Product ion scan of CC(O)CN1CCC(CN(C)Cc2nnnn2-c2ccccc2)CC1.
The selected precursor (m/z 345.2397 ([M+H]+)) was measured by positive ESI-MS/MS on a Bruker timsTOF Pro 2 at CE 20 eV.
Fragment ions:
m/z 154.1233:1.000 / 156.1389:0.647 / 199.1815:0.178 / 345.2403:0.895.
Ion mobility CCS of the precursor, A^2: 182.0
